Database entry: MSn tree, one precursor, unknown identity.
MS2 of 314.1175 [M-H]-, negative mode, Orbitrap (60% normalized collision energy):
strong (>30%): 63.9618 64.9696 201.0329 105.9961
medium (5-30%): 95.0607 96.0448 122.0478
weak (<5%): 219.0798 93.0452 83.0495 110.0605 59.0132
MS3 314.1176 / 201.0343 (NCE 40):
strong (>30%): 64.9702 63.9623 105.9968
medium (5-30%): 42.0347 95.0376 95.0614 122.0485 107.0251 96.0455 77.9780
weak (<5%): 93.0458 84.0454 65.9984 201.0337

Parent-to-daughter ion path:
C13H20N3O4S-, minus C6H11NO gives C7H9N2O3S-
formula: C13H21N3O4S
smiles: Cc1noc(C)c1S(=O)(=O)NC1CN(C2CCOCC2)C1
